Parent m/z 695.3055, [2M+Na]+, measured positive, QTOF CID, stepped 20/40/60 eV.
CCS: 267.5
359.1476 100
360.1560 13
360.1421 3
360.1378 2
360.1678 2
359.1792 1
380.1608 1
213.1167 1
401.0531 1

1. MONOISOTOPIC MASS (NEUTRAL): 336.1586
2. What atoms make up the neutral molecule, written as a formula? C19H20N4O2
3. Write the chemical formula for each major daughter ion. 359.1476 C19H20N4NaO2+
